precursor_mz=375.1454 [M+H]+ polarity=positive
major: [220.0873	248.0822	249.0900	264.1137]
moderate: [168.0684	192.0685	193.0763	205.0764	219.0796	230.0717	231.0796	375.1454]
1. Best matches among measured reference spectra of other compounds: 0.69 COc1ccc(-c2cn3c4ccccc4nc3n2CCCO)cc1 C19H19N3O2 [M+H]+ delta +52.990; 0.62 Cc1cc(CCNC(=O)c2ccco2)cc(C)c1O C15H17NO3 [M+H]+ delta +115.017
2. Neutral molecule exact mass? 374.1379
3. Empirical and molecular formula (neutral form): C21H18N4O3
4. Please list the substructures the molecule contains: amide; methoxy; pyridine; furan
5. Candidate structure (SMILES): COc1ccc2c(n1)c(CCNC(=O)c1ccco1)c1n2Cc2cccnc2-1
6. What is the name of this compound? nmdpef
7. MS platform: Orbitrap ID-X, MSn scans merged into one pseudo-MS2
8. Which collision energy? stepped or merged NCE 20/40/45/60
